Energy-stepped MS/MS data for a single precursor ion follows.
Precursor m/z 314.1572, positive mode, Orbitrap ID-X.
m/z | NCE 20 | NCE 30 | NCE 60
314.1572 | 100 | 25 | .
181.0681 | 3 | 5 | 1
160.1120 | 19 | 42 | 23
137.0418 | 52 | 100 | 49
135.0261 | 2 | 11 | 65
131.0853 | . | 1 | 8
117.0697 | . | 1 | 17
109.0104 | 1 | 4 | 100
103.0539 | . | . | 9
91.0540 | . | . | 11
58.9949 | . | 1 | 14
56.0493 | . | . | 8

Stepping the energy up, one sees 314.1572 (C19H24NOS+) lose its lead to 109.0104 (C6H5S+).
What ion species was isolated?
[M+H]+
Fragment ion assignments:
160.1120 C11H14N+, 137.0418 C8H9S+, 135.0261 C8H7S+, 117.0697 C9H9+, 109.0104 C6H5S+, 91.0540 C7H7+, 58.9949 C2H3S+
Candidate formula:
C19H23NOS
State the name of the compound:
2-(3,4-dihydro-2(1H)-isoquinolinyl)ethyl 2-(phenylsulfanyl)ethyl ether
Which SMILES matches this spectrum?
c1ccc(SCCOCCN2CCc3ccccc3C2)cc1
